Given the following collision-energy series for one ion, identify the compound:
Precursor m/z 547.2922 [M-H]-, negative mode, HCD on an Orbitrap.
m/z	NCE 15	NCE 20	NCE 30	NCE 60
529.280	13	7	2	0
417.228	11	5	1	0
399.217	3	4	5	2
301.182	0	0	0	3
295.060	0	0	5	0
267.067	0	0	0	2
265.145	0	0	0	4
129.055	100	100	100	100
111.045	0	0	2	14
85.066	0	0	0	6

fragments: 529.280 C30H41O8-, 417.228 C24H33O6-, 129.055 C6H9O3-, 111.045 C6H7O2-
formula: C30H44O9
class: Lipids and lipid-like molecules / Prenol lipids
np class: Terpenoids; Triterpenoids; Lanostane, Tirucallane and Euphane triterpenoids
smiles: CC(CC(=O)CC(C)(O)C1CC(=O)C2(C)C3=C(C(=O)C(O)C12C)C1(C)CCC(O)C(C)(C)C1CC3O)C(=O)O
name: 20-Hydroxylganoderic acid G
reported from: Ganoderma lucidum
